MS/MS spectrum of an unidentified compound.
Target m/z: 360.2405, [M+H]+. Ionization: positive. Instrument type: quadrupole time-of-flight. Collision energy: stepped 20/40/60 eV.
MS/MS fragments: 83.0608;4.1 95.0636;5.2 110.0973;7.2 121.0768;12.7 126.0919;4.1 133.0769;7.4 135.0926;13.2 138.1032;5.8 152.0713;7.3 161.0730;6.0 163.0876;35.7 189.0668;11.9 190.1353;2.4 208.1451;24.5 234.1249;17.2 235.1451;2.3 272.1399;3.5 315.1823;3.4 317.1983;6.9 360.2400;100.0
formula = C19H29N5O2
smiles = CCN1C(=O)CCC(C(=O)NCC2=CCN(C)CC2)C1c1nccn1C
